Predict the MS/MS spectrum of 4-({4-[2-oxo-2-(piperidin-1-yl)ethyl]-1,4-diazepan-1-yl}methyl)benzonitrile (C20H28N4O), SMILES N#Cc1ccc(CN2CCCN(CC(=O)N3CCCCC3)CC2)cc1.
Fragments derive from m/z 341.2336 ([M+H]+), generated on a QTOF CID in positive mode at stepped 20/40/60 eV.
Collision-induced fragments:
- abundant: 116.0499 [C8H6N+], 228.1501 [C14H18N3+], 341.2347 [C20H29N4O+]
- less abundant: 82.0653 [C5H8N+], 84.0811 [C5H10N+], 98.0968 [C6H12N+], 159.0923 [C10H11N2+], 185.1077 [C12H13N2+]
- low abundance: 70.0654 [C4H8N+], 72.0810 [C4H10N+], 89.0389 [C7H5+], 96.0812 [C6H10N+], 171.0919 [C11H11N2+], 173.1077 [C11H13N2+], 183.0924 [C12H11N2+], 197.1077 [C13H13N2+]
